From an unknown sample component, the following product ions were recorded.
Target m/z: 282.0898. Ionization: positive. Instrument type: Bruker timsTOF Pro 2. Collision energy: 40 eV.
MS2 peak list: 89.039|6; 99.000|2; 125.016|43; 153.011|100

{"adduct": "[M+H]+", "precursor_ion": "C14H17ClNO3+", "diagnostic_ions": "125.016 = chlorobenzyl", "formula": "C14H16ClNO3", "rdbe": "7", "smiles": "Cc1ccc(C(=O)N(CC(=O)O)CC2CC2)c(Cl)c1"}
